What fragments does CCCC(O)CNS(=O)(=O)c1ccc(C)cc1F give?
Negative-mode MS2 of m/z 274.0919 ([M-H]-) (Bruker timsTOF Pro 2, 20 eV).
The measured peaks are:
n Mass INTENSITY
1 122.037 7
2 155.018 15
3 171.012 17
4 173.007 6
5 188.019 22
6 254.086 100
7 274.092 13
